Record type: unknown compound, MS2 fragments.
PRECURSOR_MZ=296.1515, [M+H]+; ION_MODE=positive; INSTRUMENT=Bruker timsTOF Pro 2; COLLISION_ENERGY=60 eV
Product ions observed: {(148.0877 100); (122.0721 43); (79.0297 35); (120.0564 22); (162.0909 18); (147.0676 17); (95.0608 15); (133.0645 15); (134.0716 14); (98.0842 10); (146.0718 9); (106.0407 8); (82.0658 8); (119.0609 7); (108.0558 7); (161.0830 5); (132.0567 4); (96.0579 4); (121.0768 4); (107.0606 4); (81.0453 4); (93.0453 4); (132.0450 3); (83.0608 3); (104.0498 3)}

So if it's [M+H]+, the molecule itself is 296.1515 - 1.0073 = 295.1442 Da.
20 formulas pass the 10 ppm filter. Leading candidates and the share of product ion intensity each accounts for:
C13H18FN5O2 -0.8 ppm, 100%
C14H22N3O2P -2.5 ppm, 100%
C16H17N5O +3.1 ppm, 100%
C15H22ClN3O -3.1 ppm, 100%
C13H21N5OS -8.3 ppm, 100%
Equal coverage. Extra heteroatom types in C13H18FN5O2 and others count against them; C16H17N5O stands (+3.1 ppm, RDBE 11).
Annotated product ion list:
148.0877 C8H10N3+, loss of C8H8N2O
147.0676 C7H7N4+, loss of C9H11NO
134.0716 C7H8N3+, loss of C9H10N2O
122.0721 C6H8N3+, loss of C10H10N2O
120.0564 C6H6N3+, loss of C10H12N2O
95.0608 C5H7N2+, loss of C11H11N3O
79.0297 C4H3N2+, loss of C12H15N3O
Pieces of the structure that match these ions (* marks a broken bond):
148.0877 *CCN(CC*)c1cnccn1
95.0608 *CN1CCN(*)CC1
79.0297 *c1cnccn1
The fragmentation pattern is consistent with c1ccc2oc(CN3CCN(c4cnccn4)CC3)nc2c1, formula C16H17N5O.
